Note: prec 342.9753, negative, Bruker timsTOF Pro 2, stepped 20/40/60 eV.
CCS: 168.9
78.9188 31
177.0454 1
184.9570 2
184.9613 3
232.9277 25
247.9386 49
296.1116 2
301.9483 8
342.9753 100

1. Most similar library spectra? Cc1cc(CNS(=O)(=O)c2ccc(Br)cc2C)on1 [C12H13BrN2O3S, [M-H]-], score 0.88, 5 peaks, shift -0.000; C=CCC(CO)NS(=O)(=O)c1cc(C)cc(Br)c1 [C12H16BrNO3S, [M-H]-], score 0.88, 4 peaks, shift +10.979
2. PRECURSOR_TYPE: [M-H]-
3. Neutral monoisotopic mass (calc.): 343.9830
4. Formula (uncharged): C12H13BrN2O3S
5. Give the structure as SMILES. Cc1cc(Br)cc(S(=O)(=O)NCc2cc(C)no2)c1
